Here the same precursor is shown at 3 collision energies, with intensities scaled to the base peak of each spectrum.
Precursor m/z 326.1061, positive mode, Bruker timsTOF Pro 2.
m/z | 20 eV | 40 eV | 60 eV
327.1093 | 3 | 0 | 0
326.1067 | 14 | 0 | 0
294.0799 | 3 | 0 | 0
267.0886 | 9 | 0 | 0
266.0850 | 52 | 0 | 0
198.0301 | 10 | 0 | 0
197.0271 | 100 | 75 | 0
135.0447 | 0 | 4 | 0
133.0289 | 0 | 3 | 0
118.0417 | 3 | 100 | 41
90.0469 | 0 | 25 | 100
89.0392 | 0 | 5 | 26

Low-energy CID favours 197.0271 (C9H9O3S+), whereas high-energy CID favours 90.0469 (C7H6+).
adduct: [M+H]+
formula: C15H19NO5S
name: methyl 1-[3-(methanesulfonylmethyl)benzoyl]pyrrolidine-2-carboxylate
smiles: COC(=O)C1CCCN1C(=O)c1cccc(CS(C)(=O)=O)c1
